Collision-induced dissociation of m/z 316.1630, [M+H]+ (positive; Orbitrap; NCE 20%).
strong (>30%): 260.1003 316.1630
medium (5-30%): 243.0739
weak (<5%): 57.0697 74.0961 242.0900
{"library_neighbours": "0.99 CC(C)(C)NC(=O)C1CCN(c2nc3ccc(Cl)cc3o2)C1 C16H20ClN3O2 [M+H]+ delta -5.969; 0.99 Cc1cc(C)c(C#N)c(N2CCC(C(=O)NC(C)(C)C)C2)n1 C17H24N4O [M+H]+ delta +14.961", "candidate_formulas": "C15H20F3N3O (-0.4 ppm), C10H26FN5OS2 (-1.8 ppm), C10H18FN9O2 (-3.3 ppm), C11H22N7O2P (-4.9 ppm); 16 CHNOPSFCl formulas within 5 ppm", "formula": "C15H20F3N3O", "precursor_ion": "C15H21F3N3O+", "fragments": "260.1003 C11H13F3N3O+; 243.0739 C11H10F3N2O+; 57.0697 C4H9+", "groups": "amide, pyridine, pyrrolidine, trifluoromethyl", "name": "N-tert-butyl-1-[6-(trifluoromethyl)pyridin-2-yl]pyrrolidine-3-carboxamide", "smiles": "CC(C)(C)NC(=O)C1CCN(c2cccc(C(F)(F)F)n2)C1"}
